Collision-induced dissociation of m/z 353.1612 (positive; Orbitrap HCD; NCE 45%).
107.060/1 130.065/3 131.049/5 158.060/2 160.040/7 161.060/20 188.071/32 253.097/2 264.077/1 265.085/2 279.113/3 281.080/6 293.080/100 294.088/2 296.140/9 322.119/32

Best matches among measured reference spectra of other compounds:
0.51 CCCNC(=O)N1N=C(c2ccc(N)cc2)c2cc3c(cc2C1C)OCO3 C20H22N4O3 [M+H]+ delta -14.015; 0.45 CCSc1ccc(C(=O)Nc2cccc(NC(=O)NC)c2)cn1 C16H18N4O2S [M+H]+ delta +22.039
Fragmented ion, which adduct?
[M+H]+
Formula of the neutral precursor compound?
C19H20N4O3
Which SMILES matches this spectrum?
c1(N)ccc(C2=NN(C(=O)NC)C(C)Cc3cc4c(cc32)OCO4)cc1
